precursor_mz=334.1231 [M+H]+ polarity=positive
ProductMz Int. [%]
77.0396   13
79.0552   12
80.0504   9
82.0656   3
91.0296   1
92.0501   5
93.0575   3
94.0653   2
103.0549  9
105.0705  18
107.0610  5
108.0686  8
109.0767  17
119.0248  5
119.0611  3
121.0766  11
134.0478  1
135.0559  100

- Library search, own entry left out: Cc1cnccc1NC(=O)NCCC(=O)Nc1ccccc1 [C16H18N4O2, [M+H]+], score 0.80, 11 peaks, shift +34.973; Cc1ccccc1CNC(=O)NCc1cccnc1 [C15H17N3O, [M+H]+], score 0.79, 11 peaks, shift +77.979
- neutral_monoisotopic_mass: 333.1147
- Predicted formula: C16H19N3O3S
- What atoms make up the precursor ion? C16H20N3O3S+
- Can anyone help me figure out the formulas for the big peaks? 135.0559 C7H7N2O+; 121.0766 C7H9N2+; 109.0767 C6H9N2+; 108.0686 C6H8N2+; 105.0705 C8H9+; 103.0549 C8H7+; 80.0504 C5H6N+; 77.0396 C6H5+
- In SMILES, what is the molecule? O=C(CNS(=O)(=O)c1cc(C)ccc1C)Nc1ccc(C)nc1
- MS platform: Bruker timsTOF Pro 2
- CE: 60 eV
- CCS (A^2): 183.7
